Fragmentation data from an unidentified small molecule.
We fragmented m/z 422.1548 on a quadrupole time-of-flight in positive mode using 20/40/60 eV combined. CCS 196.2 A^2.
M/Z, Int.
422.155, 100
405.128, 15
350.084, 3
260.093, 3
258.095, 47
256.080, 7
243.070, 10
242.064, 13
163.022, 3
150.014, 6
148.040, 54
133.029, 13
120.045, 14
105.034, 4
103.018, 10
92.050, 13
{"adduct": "[M+H]+", "neutral_losses": "H3N (ammonia) to 405.128", "formula": "C23H23N3O3S", "smiles": "COc1ccccc1-c1csc(C2CCCN(C(=O)c3cccc(C(N)=O)c3)C2)n1"}
